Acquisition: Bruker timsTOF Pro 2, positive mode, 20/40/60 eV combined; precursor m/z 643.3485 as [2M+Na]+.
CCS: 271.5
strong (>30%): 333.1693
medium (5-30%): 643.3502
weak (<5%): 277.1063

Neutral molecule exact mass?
310.1794
Molecular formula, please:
C18H22N4O
Label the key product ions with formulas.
333.1693 C18H22N4NaO+, 277.1063 C14H14N4NaO+
Q: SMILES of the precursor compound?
c1(-n2nc(C(=O)NC3CCC3(C)C)nc2C2CC2)ccccc1
